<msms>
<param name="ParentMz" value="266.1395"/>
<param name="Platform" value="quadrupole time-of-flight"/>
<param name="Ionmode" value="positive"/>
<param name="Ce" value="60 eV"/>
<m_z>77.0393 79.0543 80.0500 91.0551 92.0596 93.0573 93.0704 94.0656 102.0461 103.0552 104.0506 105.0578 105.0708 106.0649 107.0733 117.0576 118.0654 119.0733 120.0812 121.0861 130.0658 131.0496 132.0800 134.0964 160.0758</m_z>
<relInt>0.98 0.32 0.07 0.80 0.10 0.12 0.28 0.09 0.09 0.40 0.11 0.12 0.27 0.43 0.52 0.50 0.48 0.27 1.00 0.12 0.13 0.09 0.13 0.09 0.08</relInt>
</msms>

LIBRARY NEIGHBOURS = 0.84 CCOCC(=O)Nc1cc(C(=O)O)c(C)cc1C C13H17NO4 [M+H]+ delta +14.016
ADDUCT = [M+H]+
CANDIDATE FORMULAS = C11H20FNO5 (-1.2 ppm), C14H19NO4 (+3.1 ppm), C12H21F2NOS (+3.9 ppm), C12H24FNS2 (-4.5 ppm), C11H23NO4S (-9.6 ppm); 14 CHNOPSFCl formulas within 10 ppm
FORMULA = C14H19NO4
FRAGMENTS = 120.0812 C8H10N+, 91.0551 C7H7+, 77.0393 C6H5+
DIAGNOSTIC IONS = 77.0393 = phenyl
SMILES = CC(C)OCC(=O)Nc1cc(C(=O)O)c(C)cc1C
